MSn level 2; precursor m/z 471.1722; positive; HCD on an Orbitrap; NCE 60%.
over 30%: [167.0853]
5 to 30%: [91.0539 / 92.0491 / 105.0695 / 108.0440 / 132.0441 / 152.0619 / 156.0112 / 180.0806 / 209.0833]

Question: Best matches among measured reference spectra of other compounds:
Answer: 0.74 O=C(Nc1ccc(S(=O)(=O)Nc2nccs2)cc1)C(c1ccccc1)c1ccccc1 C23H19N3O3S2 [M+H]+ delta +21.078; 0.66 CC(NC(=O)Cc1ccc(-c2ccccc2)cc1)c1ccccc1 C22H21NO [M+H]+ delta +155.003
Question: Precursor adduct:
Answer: [M+H]+
Question: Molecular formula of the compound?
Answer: C28H26N2O3S
Question: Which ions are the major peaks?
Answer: 167.0853 C13H11+; 105.0695 C8H9+; 92.0491 C6H6N+
Question: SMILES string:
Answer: O=C(Nc1ccc(S(=O)(=O)NCCc2ccccc2)cc1)C(c1ccccc1)c1ccccc1
